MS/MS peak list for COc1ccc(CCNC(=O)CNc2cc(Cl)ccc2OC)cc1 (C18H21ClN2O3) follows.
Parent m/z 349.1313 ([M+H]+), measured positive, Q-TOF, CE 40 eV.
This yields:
m/z 105.070 intensiteit 0.08 [C8H9+]; m/z 107.074 intensiteit 0.06 [C7H9N+]; m/z 117.058 intensiteit 0.07 [C8H7N+]; m/z 135.081 intensiteit 0.66 [C9H11O+]; m/z 141.011 intensiteit 0.02 [C7H6ClO+]; m/z 154.006 intensiteit 0.30 [C7H5ClNO+]; m/z 155.014 intensiteit 0.88; m/z 170.037 intensiteit 1.00 [C8H9ClNO+]
Ion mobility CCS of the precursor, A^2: 177.6
